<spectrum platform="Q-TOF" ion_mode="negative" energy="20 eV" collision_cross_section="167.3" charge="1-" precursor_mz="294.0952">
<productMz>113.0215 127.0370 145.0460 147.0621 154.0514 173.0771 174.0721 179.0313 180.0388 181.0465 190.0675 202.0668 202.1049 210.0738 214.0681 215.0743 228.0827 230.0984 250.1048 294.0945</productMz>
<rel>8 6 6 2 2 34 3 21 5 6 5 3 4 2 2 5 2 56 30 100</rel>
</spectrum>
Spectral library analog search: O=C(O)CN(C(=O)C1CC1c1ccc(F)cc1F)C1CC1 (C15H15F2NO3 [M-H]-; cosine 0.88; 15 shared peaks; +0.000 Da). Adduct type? [M-H]-. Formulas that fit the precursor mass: C10H18F5NOS (-1.5 ppm), C15H15F2NO3 (+1.6 ppm), C10H19ClFN5S (-3.0 ppm), C9H18ClN5O4 (-7.6 ppm), C13H14F5NO (+9.9 ppm); 32 CHNOPSFCl formulas within 10 ppm. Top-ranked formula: C15H15F2NO3. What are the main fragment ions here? 250.1048 C14H14F2NO-; 230.0984 C14H13FNO-; 190.0675 C11H9FNO-; 180.0388 C10H6F2O-; 179.0313 C10H5F2O-; 145.0460 C10H6F-; 127.0370 C7H5F2-; 113.0215 C6H3F2-. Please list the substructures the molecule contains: carboxylic acid; amide; benzene ring; aryl fluoride. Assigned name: 2-{N-cyclopropyl-1-[2-(2,5-difluorophenyl)cyclopropyl]formamido}acetic acid. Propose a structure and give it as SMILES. c1(F)ccc(F)cc1C1CC1C(=O)N(CC(=O)O)C1CC1.
